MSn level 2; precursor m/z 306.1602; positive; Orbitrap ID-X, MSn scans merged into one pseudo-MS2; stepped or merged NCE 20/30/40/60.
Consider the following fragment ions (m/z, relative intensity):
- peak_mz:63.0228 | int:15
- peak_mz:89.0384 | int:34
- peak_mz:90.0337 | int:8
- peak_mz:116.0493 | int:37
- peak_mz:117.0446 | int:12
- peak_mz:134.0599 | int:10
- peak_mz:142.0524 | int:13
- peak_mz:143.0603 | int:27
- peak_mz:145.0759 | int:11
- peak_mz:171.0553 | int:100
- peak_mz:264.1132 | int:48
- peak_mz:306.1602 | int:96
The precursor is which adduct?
[M+H]+
Which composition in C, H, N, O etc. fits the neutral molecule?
C19H19N3O
Annotated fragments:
264.1132 C16H14N3O+; 171.0553 C10H7N2O+; 116.0493 C8H6N+
Assigned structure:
c1cc(NC(=O)c2ccc(-n3cccn3)cc2)cc(C(C)C)c1
Which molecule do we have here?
N-(3-isopropylphenyl)-4-(1H-pyrazol-1-yl)benzamide
